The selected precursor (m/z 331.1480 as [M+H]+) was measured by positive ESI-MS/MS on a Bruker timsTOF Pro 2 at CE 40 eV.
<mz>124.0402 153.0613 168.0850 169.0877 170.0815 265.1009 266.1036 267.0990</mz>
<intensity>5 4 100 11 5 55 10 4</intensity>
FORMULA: C18H22N2O2S
GROUPS: imide; thiazole
SMILES: CC(c1nc(C(C)(C)C)cs1)N1C(=O)C2C3C=CC(C3)C2C1=O
